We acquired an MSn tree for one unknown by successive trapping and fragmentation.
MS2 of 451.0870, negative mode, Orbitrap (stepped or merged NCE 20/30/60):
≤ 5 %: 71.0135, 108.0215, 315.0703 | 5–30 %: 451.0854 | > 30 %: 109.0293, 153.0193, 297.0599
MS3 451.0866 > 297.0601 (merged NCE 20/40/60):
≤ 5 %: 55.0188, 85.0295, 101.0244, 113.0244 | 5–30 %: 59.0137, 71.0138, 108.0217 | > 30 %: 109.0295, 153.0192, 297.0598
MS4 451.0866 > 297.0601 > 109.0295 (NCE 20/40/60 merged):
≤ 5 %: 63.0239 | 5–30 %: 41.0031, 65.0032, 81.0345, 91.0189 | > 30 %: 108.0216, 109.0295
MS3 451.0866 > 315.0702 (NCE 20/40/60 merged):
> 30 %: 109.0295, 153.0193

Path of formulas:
C20H19O12- -(C7H6O4)-> C13H13O8- -(C7H8O6)-> C6H5O2-
C20H19O12- -(C7H4O3)-> C13H15O9-
Question: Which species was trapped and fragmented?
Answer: [M-H]-
Question: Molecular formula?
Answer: C20H20O12
Question: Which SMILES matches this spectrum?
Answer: O=C(OCC1OC(OC(=O)c2ccc(O)c(O)c2)C(O)C(O)C1O)c1ccc(O)c(O)c1
